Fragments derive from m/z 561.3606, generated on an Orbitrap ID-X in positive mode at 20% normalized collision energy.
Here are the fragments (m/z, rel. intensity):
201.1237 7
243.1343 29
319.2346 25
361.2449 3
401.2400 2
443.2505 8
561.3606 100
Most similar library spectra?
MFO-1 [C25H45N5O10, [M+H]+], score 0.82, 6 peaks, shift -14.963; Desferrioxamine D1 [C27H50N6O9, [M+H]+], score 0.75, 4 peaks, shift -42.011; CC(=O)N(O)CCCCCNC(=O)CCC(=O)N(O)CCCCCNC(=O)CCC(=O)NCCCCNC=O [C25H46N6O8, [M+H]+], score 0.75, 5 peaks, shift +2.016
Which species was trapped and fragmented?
[M+H]+
Determine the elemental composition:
C25H48N6O8
Natural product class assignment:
Fatty acids / Fatty amides / N-acyl amines
Compound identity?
deferoxamine
Write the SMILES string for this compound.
CC(=O)N(O)CCCCCNC(=O)CCC(=O)N(O)CCCCCNC(=O)CCC(=O)N(O)CCCCCN
From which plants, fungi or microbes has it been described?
Streptomyces coelicolor, Streptomyces albidoflavus, Streptomyces pilosus, among others
